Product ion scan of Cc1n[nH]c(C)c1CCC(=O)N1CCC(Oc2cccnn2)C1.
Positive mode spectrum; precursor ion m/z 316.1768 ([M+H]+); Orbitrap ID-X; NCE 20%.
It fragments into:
{"data": {"70.0650": 100,"151.0865": 96,"316.1767": 64,"220.1445": 54,"109.0760": 11,"166.0975": 7,"97.0396": 7,"149.0709": 5,"189.1026": 3}}
